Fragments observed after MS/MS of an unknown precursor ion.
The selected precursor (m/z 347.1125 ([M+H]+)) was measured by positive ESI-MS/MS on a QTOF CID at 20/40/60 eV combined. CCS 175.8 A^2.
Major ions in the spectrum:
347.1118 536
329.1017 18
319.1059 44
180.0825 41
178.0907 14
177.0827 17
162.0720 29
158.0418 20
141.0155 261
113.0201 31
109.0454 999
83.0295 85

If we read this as [M+H]+, the neutral should be 347.1125 - 1.0073 = 346.1052 Da.
Accurate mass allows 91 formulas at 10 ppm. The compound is C17H13F3N4O (+3.1 ppm, 12 rings plus double bonds).
Main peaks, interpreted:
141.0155 C7H3F2O+, loss of C10H11FN4
113.0201 C6H3F2+, loss of C11H11FN4O
109.0454 C7H6F+, loss of C10H8F2N4O; fluorobenzyl
Final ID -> Cc1c(NC(=O)c2ccc(F)cc2F)nnn1Cc1ccccc1F | C17H13F3N4O
Heads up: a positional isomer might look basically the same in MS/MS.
